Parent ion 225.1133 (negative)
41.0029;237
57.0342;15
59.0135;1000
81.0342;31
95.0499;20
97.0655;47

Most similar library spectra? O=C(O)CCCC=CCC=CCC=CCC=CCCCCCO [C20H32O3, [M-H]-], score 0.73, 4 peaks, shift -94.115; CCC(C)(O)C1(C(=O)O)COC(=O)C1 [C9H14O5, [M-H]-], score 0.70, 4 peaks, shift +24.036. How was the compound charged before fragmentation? [M-H]-. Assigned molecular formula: C12H18O4. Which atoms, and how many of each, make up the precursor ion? C12H17O4-. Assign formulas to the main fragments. 97.0655 C6H9O-, 81.0342 C5H5O-, 59.0135 C2H3O2-, 41.0029 C2HO-. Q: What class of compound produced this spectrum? Lineolic acids and derivatives. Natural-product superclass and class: Fatty acids; Octadecanoids; Jasmonic acids. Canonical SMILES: C(=CCCO)CC1C(=O)CCC1CC(=O)O. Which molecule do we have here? 12-hydroxyjasmonic acid. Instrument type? Orbitrap ID-X. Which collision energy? 60% (normalized).
